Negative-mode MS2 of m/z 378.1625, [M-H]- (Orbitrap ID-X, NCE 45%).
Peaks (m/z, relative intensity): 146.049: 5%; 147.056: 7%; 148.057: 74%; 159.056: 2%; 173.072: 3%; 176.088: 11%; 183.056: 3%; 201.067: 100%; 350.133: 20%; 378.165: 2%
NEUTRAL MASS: 379.1696
PRECURSOR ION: C22H21FN3O2-
FORMULA: C22H22FN3O2
RDBE: 13
SMILES: O=C(CCCc1ccc2[nH]c(=O)[nH]c2c1)N1CC2(CCC2)c2c(F)cccc21
